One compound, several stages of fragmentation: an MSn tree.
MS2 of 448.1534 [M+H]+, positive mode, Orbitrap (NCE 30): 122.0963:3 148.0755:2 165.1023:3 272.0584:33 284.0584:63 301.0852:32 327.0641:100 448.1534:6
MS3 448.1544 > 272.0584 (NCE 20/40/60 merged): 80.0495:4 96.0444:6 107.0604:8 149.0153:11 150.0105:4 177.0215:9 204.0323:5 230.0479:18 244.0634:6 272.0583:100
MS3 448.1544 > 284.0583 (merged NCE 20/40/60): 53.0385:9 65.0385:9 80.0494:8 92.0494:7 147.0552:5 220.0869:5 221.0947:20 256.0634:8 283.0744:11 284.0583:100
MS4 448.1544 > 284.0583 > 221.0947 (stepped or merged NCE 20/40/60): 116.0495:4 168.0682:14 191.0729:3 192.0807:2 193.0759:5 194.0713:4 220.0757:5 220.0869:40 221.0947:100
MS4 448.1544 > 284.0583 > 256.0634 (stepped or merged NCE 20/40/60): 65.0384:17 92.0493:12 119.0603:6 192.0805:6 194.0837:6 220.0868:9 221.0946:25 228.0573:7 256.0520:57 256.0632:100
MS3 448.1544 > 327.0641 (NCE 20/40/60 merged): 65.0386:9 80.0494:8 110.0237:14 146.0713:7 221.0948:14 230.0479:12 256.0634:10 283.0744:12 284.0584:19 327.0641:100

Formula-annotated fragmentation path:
C24H23ClN5O2+ -(C10H12N2O)-> C14H11ClN3O+
C24H23ClN5O2+ -(C9H12N2O)-> C15H11ClN3O+ -(CClO)-> C14H11N3+
C24H23ClN5O2+ -(C9H12N2O)-> C15H11ClN3O+ -(CO)-> C14H11ClN3+
C24H23ClN5O2+ -(C8H11N)-> C16H12ClN4O2+
Formula: C24H22ClN5O2
Smiles: CCc1ccc(NC(=O)N2CCc3nc4cc(-c5ccccc5Cl)[nH]n4c(=O)c3C2)cc1
